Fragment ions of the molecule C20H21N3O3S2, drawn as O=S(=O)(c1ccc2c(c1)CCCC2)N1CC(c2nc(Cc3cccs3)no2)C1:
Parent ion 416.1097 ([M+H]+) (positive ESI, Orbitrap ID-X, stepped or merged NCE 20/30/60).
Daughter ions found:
55.0176	104
79.0208	58
91.0538	300	C7H7+
97.0103	999	C5H5S+
99.0133	79
112.0211	104	C5H6NS+
116.0615	53	C9H8+
129.0695	79	C10H9+
131.0853	89	C10H11+
139.0321	808	C6H7N2S+
140.0161	39	C6H6NOS+
149.0957	116
159.0914	305
192.0350	88	C9H8N2OS+
193.0429	702	C9H9N2OS+
195.0473	279	C10H11O2S+
205.0431	67	C10H9N2OS+
221.0617	75	C10H11N3OS+
224.0739	38	C11H14NO2S+
416.1109	152	C20H22N3O3S2+
